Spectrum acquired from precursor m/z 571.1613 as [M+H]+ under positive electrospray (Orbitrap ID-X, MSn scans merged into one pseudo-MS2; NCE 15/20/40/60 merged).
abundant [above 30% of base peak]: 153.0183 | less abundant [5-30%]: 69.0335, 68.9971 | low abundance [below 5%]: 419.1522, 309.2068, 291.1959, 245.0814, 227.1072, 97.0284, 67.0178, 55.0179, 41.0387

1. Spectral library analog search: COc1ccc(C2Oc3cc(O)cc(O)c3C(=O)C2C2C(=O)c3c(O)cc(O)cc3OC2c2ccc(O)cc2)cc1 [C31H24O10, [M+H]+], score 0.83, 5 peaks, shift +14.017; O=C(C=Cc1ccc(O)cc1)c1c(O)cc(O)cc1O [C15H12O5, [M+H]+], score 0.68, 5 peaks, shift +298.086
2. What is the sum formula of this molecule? C32H26O10
3. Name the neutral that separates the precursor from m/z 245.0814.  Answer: C18H14O6
4. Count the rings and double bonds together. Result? 20
5. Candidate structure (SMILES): COc1ccc(C2Oc3cc(O)cc(O)c3C(=O)C2C2C(=O)c3c(O)cc(O)cc3OC2c2ccc(OC)cc2)cc1
6. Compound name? (-)-CHAMAEJASMENIN B
7. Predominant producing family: Thymelaeaceae
